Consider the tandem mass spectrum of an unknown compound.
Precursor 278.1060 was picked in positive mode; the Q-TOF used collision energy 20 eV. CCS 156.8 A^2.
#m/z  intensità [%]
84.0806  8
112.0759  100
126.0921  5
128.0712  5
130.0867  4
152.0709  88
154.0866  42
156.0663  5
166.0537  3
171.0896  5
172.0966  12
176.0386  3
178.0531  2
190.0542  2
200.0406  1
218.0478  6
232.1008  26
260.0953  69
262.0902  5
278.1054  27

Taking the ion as [M+H]+, the neutral mass is 278.1060 - 1.0073 = 277.0987 Da.
Q: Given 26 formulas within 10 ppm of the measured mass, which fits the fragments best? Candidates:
C9H13F2N5O3 +0.3 ppm, 98%
C11H19NO5S +1.2 ppm, 100%
C10H17FN3O3P -1.6 ppm, 98%
C12H12FN5O2 +4.4 ppm, 98%
C11H16FNO6 +9.2 ppm, 97%
Top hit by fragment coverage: C11H19NO5S [+1.2 ppm, RDBE 3]
So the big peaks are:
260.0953 C11H18NO4S+, loss of water (H2O)
232.1008 C10H18NO3S+, loss of formic acid (or H2O + CO) (CH2O2)
154.0866 C8H12NO2+, loss of C3H8O3S
152.0709 C8H10NO2+, loss of C3H10O3S
112.0759 C6H10NO+, loss of C5H10O4S
Substructures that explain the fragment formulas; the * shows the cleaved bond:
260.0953 *C(=O)C1CCCN(C(=O)CS(=O)(=O)C(C)C)C1
232.1008 *C1CCCN(C(=O)CS(=O)(=O)C(C)C)C1
154.0866 *CC(=O)N1CCCC(C(*)=O)C1
152.0709 *CC(=O)N1CCCC(C(*)=O)C1
Conclusion: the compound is CC(C)S(=O)(=O)CC(=O)N1CCCC(C(=O)O)C1, formula C11H19NO5S.
